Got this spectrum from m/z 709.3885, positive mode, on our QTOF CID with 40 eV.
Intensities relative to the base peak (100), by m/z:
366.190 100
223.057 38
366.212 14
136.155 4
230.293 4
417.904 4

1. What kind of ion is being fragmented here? [2M+Na]+
2. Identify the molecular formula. C18H25N5O2
3. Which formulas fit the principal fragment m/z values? 366.190 C18H25N5NaO2+
